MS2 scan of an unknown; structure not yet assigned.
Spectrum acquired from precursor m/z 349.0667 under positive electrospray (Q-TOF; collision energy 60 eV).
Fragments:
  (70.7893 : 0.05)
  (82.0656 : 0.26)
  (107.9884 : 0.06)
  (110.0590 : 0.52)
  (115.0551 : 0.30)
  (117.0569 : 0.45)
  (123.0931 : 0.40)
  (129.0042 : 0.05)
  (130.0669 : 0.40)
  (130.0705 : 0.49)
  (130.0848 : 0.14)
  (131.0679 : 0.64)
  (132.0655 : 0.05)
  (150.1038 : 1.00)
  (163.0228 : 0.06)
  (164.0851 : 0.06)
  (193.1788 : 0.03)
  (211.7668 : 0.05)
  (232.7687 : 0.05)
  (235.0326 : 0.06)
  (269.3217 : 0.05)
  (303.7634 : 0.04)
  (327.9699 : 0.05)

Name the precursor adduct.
[M+H]+
Neutral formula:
C13H14F2N2O5S
Best-matching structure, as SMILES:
O=C1OCCN1c1ccc(S(=O)(=O)N2CC(OC(F)F)C2)cc1
